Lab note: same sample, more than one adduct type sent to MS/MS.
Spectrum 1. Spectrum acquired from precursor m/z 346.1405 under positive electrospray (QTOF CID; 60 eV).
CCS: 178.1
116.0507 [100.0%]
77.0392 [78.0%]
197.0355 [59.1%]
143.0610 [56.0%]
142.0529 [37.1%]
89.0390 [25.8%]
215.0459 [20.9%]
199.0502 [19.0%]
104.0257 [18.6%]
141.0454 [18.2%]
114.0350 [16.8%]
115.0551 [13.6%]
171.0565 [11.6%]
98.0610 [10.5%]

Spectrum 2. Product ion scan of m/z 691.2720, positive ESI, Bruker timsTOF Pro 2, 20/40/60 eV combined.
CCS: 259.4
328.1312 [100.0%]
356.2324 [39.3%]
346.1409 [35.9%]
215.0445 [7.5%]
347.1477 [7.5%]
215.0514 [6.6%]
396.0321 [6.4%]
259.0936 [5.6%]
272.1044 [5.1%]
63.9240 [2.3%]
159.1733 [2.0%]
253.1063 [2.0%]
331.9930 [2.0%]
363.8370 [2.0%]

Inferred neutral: 345.1332 from 346.1405 as [M+H]+, 345.1324 from 691.2720 as [2M+H]+
Which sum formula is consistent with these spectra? C17H19N3O5. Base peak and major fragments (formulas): from the [M+H]+ precursor, 215.0459 C11H7N2O3+; 197.0355 C11H5N2O2+; 143.0610 C9H7N2+; 142.0529 C9H6N2+; 77.0392 C6H5+. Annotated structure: COCC1CN(C(=O)c2cc(C(=O)O)nn2-c2ccccc2)CCO1.
